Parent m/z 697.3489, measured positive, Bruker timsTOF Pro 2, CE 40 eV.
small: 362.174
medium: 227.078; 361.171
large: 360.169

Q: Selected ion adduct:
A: [2M+Na]+
Q: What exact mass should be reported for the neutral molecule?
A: 337.1790
Q: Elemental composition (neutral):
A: C20H23N3O2
Q: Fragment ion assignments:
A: 360.169 C20H23N3NaO2+
